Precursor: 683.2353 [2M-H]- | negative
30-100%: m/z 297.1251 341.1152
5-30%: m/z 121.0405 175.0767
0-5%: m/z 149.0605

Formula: C18H18N2O5
Precursor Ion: C36H35N4O10-
Fragments: 341.1152 C18H17N2O5-; 297.1251 C17H17N2O3-; 175.0767 C11H11O2-
Groups: carboxylic acid, amide, benzene ring, pyridine
Name: 6-{[1-(2,3-dihydro-1,4-benzodioxin-6-yl)propyl]carbamoyl}pyridine-2-carboxylic acid
Smiles: CCC(NC(=O)c1cccc(C(=O)O)n1)c1ccc2c(c1)OCCO2
Instrument: Bruker timsTOF Pro 2
Collision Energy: stepped 20/40/60 eV
Ccs: 237.7
